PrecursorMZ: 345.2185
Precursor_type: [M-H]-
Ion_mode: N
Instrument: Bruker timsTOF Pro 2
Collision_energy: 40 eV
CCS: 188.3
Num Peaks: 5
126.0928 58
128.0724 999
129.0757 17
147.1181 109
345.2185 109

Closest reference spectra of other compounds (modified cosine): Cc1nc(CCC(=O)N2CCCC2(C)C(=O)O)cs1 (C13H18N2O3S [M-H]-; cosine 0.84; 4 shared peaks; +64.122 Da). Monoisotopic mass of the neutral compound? 346.2256. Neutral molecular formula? C20H30N2O3. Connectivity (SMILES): O=C(CN(C)Cc1ccc(C(C)(C)C)cc1)N1CCC(C(=O)O)CC1.
